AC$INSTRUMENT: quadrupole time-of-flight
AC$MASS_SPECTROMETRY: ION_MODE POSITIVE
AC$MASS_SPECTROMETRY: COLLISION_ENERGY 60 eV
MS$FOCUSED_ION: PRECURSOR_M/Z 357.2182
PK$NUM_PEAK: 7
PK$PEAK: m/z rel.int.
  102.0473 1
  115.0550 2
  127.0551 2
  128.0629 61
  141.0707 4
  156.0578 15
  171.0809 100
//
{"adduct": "[M+H]+", "neutral_mass": "356.2100", "precursor_ion": "C21H29N2O3+", "fragments": "171.0809 C12H11O+, 156.0578 C11H8O+, 128.0629 C10H8+", "formula": "C21H28N2O3", "smiles": "COc1ccc2cc(CN3CCCC(O)(CC(=O)N(C)C)C3)ccc2c1"}
